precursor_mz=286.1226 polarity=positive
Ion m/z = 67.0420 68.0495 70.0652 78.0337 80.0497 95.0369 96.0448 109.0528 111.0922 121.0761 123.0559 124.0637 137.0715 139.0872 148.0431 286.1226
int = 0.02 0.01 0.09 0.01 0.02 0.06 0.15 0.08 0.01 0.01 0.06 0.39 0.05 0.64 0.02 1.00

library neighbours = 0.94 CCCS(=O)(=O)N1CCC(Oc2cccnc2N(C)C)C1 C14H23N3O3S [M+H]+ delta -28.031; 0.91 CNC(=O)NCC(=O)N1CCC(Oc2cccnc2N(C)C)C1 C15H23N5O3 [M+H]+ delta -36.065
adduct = [M+H]+
formula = C12H19N3O3S
smiles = CN(C)c1ncccc1OC1CCN(S(C)(=O)=O)C1
instrument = Bruker timsTOF Pro 2
collision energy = 20/40/60 eV combined
ccs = 155.2
